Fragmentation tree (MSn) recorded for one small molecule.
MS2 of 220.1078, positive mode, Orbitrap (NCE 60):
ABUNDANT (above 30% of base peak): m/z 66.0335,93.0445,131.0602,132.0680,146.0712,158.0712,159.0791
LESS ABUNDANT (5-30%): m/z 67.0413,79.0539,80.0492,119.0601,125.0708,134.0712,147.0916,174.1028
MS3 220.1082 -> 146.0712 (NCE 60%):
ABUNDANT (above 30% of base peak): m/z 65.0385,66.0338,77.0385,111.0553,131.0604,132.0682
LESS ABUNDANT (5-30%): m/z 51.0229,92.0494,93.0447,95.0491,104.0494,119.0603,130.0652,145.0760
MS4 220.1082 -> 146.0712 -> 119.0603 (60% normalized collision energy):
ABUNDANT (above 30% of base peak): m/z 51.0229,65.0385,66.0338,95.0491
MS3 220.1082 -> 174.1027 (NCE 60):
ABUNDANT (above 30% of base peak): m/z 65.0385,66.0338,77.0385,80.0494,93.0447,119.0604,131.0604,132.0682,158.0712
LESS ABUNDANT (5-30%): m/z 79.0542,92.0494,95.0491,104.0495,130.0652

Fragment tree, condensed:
C11H14N3O2+ -(C3H6O2)-> C8H8N3+ -(CHN)-> C7H7N2+
C11H14N3O2+ -(CH2O2)-> C10H12N3+
What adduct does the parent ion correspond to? [M+H]+. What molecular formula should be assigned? C11H13N3O2. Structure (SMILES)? Cc1cc(C(=O)O)nc2c(C(C)C)cnn12.
